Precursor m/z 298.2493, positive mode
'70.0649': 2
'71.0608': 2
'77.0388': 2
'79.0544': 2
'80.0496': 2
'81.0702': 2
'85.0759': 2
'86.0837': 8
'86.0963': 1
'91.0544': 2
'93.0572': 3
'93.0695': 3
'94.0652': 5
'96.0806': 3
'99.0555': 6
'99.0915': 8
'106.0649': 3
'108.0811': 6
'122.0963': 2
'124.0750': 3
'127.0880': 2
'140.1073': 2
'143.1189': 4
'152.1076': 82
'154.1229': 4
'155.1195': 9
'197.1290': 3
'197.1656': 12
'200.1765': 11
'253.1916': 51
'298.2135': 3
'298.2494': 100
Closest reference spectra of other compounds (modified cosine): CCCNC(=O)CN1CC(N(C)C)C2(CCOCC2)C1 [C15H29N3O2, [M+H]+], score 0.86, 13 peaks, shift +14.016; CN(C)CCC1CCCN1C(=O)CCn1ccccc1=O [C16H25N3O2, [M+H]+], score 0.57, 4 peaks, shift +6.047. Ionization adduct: [M+H]+. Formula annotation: C16H31N3O2. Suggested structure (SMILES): CCC(C)NC(=O)CN1CC(N(C)C)C2(CCOCC2)C1. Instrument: Bruker timsTOF Pro 2. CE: stepped 20/40/60 eV. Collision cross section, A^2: 174.2.
